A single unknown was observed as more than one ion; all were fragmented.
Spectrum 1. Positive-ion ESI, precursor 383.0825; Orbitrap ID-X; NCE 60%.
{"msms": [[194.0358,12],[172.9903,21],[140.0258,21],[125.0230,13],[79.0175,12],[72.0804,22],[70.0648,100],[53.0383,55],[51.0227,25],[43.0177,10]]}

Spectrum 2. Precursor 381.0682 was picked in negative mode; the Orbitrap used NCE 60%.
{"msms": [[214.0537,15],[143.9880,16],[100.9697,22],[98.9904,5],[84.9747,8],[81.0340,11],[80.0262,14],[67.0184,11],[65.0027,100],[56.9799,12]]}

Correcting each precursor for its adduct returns 382.0752 from 383.0825 as [M+H]+; 382.0755 from 381.0682 as [M-H]-.
Q: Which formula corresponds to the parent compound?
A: C17H19ClN2O4S
Q: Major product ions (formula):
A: from the [M+H]+ precursor, 172.9903 C6H5O4S+, 72.0804 C4H10N+, 70.0648 C4H8N+, 53.0383 C4H5+, 51.0227 C4H3+
Q: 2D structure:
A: Cc1ccc(Cl)cc1NC(=O)c1cc(S(=O)(=O)N2CCCC2)c(C)o1
